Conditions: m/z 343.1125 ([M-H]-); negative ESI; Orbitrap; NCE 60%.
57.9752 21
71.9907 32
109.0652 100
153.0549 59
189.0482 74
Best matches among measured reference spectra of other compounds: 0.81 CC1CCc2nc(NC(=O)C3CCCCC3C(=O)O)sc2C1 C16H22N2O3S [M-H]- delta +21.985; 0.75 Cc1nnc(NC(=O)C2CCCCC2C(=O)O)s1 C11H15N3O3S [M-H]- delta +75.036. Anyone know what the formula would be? C18H20N2O3S. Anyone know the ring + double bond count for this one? 10. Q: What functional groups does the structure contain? carboxylic acid, amide, benzene ring, thiazole. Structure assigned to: 2-{[4-(4-methylphenyl)-1,3-thiazol-2-yl]carbamoyl}cyclohexanecarboxylic acid. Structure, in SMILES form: Cc1ccc(-c2csc(NC(=O)C3CCCCC3C(=O)O)n2)cc1.
